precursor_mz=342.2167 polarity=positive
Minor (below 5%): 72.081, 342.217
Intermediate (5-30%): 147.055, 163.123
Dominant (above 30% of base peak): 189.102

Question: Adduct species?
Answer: [M+H]+
Question: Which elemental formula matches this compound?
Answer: C20H27N3O2
Question: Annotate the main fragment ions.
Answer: 189.102 C11H13N2O+; 163.123 C10H15N2+; 147.055 C8H7N2O+
Question: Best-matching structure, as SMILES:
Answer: N1(c2ccccc2NC(=O)NC2C3CCOC3C23CCC3)CCCC1
Question: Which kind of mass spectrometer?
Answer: Orbitrap ID-X
Question: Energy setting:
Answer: NCE 30
